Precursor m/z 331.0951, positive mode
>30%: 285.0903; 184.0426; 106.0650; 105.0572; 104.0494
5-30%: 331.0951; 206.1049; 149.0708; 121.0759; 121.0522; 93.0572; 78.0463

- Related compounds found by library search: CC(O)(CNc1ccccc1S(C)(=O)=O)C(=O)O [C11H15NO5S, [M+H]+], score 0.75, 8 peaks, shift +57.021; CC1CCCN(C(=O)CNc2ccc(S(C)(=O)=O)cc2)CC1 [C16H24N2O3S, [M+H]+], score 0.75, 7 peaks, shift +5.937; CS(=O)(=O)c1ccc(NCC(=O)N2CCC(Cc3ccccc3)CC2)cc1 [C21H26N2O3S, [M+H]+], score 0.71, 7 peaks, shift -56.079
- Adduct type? [M+H]+
- Candidate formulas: C15H15N4O3P (-1.1 ppm), C13H18N2O6S (-2.2 ppm), C13H15F5O4 (-3.7 ppm); 42 CHNOPSFCl formulas within 5 ppm
- Which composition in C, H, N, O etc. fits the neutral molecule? C13H18N2O6S
- Proposed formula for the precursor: C13H19N2O6S+
- Output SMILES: COC(C)(C(=O)O)C(=O)NCc1ccccc1NS(C)(=O)=O
- Instrument: Orbitrap ID-X, MSn scans merged into one pseudo-MS2
- CE: NCE 15/20/40/60 merged
